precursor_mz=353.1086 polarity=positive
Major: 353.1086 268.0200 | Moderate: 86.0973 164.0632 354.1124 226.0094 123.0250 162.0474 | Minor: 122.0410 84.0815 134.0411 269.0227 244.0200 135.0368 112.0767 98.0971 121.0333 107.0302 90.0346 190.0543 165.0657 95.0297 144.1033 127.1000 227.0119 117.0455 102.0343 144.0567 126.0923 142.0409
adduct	[M+H]+
formula	C15H17FN4O3S
fragments	268.0200 C10H7FN3O3S+, 164.0632 C8H7FN3+, 86.0973 C5H12N+
neutral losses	C5H11N (piperidine) to 268.0200
diagnostic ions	84.0815 = tetrahydropyridinium (piperidine type)
groups	amide; sulfone; benzene ring; piperidine; aryl fluoride
smiles	O=C(CS(=O)(=O)c1nnc(-c2ccccc2F)[nH]1)N1CCCCC1
instrument	Bruker timsTOF Pro 2
collision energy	stepped 20/40/60 eV
ccs	178.6
